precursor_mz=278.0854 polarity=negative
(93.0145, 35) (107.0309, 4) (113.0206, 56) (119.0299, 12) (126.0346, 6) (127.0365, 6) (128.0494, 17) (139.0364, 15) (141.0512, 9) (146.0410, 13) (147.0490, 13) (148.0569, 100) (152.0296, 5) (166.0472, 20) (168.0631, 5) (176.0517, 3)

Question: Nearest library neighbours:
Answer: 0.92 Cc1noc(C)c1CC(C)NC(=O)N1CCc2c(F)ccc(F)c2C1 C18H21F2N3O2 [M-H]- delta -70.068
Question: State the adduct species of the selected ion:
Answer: [M-H]-
Question: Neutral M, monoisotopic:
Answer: 279.0932
Question: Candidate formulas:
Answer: C12H11F2N5O (-1.8 ppm), C7H17N7OS2 (-3.3 ppm), C10H19ClN3O2P (+8.4 ppm); 25 CHNOPSFCl formulas within 10 ppm
Question: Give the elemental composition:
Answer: C12H11F2N5O
Question: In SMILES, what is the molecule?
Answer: O=C(Cn1cnnn1)N1CCc2c(F)ccc(F)c2C1
Question: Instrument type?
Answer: Bruker timsTOF Pro 2
Question: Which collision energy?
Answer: 40 eV
Question: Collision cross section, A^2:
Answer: 159.9
